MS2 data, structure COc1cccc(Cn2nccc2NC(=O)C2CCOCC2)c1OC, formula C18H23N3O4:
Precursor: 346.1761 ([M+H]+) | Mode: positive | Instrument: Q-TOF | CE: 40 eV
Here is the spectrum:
151.076	11 C9H11O2+
136.053	100
135.045	10 C8H7O2+
123.081	2 C8H11O+
121.066	2 C8H9O+
91.055	9 C7H7+
